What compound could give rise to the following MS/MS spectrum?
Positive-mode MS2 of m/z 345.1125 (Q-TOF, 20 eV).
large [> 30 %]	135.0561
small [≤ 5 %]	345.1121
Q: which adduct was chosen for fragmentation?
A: [M+H]+
Q: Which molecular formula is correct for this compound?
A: C17H17ClN4O2
Q: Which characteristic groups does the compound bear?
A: lactam, urea, benzene ring, pyridine, aryl chloride
Q: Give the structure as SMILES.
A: Cc1cnccc1NC(=O)NC1CCN(c2ccc(Cl)cc2)C1=O
